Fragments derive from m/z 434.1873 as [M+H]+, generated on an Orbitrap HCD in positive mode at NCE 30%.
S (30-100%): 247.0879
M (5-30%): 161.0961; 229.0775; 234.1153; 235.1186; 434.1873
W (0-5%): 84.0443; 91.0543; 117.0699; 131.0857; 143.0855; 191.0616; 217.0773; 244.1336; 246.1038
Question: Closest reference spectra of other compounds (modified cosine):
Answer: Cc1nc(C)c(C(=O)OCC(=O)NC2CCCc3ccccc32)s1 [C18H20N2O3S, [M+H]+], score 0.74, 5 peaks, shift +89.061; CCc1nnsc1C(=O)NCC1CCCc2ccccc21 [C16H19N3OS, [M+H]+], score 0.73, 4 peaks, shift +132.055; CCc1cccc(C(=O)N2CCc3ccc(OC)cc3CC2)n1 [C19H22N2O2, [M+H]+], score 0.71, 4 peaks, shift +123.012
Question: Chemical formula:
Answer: C25H24FN3O3
Question: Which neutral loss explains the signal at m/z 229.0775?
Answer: C12H15NO2
Question: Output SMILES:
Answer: O=C(N1CC(n2nc(-c3cccc(F)c3)ccc2=O)C1)C1(c2ccccc2)CCOCC1
